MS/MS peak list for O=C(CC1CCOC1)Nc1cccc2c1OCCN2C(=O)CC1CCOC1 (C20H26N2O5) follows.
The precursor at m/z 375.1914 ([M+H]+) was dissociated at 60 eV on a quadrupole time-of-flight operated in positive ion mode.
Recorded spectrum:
Abundant:
69.034,151.087
Less abundant:
67.054,80.049,106.065,108.044,121.076,123.055,134.060,149.070,175.053,177.066
